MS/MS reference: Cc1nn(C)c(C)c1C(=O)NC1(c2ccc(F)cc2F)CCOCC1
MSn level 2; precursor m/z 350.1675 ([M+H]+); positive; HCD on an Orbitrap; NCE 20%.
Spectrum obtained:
INTENSE, over 30% at m/z 154.0974 [C7H12N3O+]; 350.1670 [C18H22F2N3O2+].
MODERATE, 5 to 30% at m/z 111.0916 [C6H11N2+]; 137.0709 [C7H9N2O+]; 197.0772 [C11H11F2O+].
FAINT, up to 5% at m/z 127.0354 [C7H5F2+]; 153.0510 [C9H7F2+].
